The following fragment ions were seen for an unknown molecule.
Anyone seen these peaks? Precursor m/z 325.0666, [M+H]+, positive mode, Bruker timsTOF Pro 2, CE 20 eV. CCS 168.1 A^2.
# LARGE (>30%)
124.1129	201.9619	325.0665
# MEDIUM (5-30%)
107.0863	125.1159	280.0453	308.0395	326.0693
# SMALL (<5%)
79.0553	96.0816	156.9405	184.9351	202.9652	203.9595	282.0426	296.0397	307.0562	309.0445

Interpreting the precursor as [M+H]+ gives M = 325.0666 - 1.0073, i.e. 324.0593 Da.
Allowing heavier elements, C13H17BrN4O fits at +2.3 ppm (RDBE 7).
So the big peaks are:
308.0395 C13H15BrN3O+, loss of ammonia (H3N)
280.0453 C12H15BrN3+, loss of formamide (or NH3 + CO) (CH3NO)
201.9619 C5H5BrN3O+, loss of C8H13N
124.1129 C8H14N+, loss of C5H4BrN3O
107.0863 C8H11+, loss of C5H7BrN4O
Bond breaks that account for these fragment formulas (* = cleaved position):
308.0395 *C1CC12CCC(NC(=O)c1ncc(Br)cn1)CC2
201.9619 *NC(=O)c1ncc(Br)cn1
124.1129 *C1CCC2(CC1)CC2N
107.0863 *C1CCC2(CC1)CC2*
Final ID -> NC1CC12CCC(NC(=O)c1ncc(Br)cn1)CC2 | C13H17BrN4O
Alternative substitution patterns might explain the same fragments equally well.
